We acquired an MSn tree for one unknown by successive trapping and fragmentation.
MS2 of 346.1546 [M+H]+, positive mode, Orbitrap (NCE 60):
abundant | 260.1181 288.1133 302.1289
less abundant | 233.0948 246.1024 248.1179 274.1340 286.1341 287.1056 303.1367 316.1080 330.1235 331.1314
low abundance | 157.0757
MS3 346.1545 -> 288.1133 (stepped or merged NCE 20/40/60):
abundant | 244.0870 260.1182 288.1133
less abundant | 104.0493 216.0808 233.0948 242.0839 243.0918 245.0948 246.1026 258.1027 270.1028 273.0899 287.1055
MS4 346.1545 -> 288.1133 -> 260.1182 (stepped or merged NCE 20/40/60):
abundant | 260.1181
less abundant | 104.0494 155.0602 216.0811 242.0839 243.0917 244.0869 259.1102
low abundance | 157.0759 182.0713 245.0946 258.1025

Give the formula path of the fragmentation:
C21H20N3O2+ -(C3H6O)-> C18H14N3O+ -(CO)-> C17H14N3+
FORMULA	C21H19N3O2
SMILES	CCc1c(-c2ccccc2)nc(N)c(C#N)c1-c1ccc(O)c(OC)c1
